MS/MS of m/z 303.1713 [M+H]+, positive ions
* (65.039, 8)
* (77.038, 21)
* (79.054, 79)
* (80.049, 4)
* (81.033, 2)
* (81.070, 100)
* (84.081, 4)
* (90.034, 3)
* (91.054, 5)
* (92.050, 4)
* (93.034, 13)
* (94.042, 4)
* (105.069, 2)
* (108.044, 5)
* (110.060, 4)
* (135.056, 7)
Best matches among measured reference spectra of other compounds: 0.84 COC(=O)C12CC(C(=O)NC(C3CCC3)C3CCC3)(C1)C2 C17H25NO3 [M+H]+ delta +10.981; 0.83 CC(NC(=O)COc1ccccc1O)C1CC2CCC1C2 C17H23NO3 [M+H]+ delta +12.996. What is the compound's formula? C17H22N2O3. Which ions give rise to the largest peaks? 81.070 C6H9+, 79.054 C6H7+, 77.038 C6H5+. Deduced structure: CCCOc1cccc(-c2noc(C3CCC(C)(C)O3)n2)c1. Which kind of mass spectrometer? Bruker timsTOF Pro 2. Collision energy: 60 eV. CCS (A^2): 178.9.
